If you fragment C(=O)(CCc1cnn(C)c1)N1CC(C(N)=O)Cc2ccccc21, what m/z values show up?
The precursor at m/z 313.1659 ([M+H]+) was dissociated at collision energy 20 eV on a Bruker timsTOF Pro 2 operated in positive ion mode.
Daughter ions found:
177.1025:100[C10H13N2O+] 313.1665:45[C17H21N4O2+] 137.0712:33[C7H9N2O+] 160.0760:33[C10H10NO+] 95.0608:33[C5H7N2+] 296.1398:21[C17H18N3O2+]
